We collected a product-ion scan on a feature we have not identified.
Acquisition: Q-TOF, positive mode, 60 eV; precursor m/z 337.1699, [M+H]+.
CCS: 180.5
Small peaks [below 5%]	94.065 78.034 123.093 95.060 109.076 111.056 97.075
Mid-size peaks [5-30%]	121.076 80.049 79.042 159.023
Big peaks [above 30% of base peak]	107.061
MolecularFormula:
C16H24N4O2S
Putative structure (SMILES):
CCN(c1ccncc1)S(=O)(=O)c1c(C)nn(CC(C)C)c1C
